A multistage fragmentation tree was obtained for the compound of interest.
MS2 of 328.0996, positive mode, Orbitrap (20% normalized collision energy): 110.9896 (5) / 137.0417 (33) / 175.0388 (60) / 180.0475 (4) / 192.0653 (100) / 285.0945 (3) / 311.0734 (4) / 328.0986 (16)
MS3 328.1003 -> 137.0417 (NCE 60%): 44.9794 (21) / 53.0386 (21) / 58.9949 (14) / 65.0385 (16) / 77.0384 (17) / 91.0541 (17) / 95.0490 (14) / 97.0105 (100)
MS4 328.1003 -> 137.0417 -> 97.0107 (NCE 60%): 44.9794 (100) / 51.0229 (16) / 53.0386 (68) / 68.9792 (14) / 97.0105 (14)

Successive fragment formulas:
C18H18NO3S+ -(C10H9NO3)-> C8H9S+ -(C3H4)-> C5H5S+
Q: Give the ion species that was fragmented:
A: [M+H]+
Q: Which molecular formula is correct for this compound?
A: C18H17NO3S
Q: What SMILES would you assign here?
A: COc1cccc2cc(C(=O)NCC3(c4ccsc4)CC3)oc12
